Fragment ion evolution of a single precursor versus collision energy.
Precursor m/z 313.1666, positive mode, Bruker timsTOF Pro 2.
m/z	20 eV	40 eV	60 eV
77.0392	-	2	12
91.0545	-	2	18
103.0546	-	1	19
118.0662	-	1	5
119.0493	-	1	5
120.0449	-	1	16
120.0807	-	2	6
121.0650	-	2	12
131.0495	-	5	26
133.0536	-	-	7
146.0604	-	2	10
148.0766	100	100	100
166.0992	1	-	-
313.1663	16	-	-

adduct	[M+H]+
fragments	148.0766 C9H10NO+; 131.0495 C9H7O+; 121.0650 C8H9O+; 120.0449 C7H6NO+; 103.0546 C8H7+; 91.0545 C7H7+; 77.0392 C6H5+
formula	C17H20N4O2
smiles	O=C(Nc1cnn(C2CCC2)c1)C1NCCOc2ccccc21
